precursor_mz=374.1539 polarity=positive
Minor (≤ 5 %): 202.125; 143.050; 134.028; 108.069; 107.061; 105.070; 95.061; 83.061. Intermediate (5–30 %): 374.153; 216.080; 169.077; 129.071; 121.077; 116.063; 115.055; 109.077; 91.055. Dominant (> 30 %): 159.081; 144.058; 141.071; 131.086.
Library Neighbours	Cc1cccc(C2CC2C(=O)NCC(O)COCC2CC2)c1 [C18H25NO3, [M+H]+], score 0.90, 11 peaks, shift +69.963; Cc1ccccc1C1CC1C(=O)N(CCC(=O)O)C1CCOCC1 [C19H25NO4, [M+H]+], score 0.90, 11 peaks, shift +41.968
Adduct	[M+H]+
Neutral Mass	373.1460
Formula	C19H23N3O3S
Diagnostic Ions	91.055 = benzyl/tropylium
Groups	amide, sulfone, benzene ring, pyrazole
Smiles	Cc1ccccc1C1CC1C(=O)N1CCS(=O)(=O)CC1c1cnn(C)c1
Instrument	Bruker timsTOF Pro 2
Collision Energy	40 eV
Ccs	197.9
